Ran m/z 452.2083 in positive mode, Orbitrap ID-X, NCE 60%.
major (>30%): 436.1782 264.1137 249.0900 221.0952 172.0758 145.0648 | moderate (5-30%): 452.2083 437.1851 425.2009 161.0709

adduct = [M+H]+
candidate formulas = C27H25N5O2 (+0.4 ppm), C19H35ClN3O5P (+1.6 ppm), C18H37Cl2F2N3OS (+1.7 ppm), C18H30F5NO6 (+3.8 ppm), C19H35ClF4NO2P (-4.4 ppm); 79 CHNOPSFCl formulas within 5 ppm
formula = C27H25N5O2
fragments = 436.1782 C26H22N5O2+, 264.1137 C16H14N3O+, 172.0758 C11H10NO+
smiles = COc1ccc2c(Nc3cc(NC(=O)c4cccc(C(C)(C)C#N)c4)ccc3C)ncnc2c1
